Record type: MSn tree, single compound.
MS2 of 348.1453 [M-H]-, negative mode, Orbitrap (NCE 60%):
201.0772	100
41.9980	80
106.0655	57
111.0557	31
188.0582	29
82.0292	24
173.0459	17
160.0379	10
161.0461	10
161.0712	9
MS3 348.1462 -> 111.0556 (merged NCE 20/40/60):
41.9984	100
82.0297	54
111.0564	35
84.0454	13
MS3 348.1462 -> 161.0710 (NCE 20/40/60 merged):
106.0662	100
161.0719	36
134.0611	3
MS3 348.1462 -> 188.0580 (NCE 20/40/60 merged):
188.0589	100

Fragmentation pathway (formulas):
C19H18N5O2- -(C11H12O)-> C8H6N5O-
FORMULA: C19H19N5O2
SMILES: Cc1ccccc1NC(=O)Cn1nc(-c2cccnc2)n(C2CC2)c1=O
